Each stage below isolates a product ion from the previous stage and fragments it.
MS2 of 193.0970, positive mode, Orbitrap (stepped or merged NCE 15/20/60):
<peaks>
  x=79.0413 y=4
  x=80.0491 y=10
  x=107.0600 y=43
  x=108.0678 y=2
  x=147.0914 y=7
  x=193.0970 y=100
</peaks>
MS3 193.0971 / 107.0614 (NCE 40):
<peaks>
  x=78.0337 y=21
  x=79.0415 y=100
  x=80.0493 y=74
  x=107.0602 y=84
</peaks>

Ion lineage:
C10H13N2O2+, minus C4H6O2 gives C6H7N2+
1. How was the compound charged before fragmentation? [M+H]+
2. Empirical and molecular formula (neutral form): C10H12N2O2
3. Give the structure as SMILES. O=C(O)C1CCN(c2ccncc2)C1
